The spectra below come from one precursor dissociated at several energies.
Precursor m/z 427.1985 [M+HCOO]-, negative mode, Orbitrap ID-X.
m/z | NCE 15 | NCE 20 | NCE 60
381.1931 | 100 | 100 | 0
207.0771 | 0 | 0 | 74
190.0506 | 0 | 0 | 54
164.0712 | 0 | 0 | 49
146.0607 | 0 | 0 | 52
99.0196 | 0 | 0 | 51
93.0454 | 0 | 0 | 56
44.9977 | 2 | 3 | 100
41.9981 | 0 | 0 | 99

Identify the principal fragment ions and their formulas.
381.1931 C21H25N4O3-; 207.0771 C10H11N2O3-; 190.0506 C10H8NO3-; 164.0712 C9H10NO2-; 146.0607 C9H8NO-; 99.0196 C3H3N2O2-; 93.0454 C5H5N2-; 41.9981 CNO-
Molecular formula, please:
C21H26N4O3
Structure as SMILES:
COc1cccc(C(=O)NCC(=O)NCC2CCN(c3ccncc3)CC2)c1
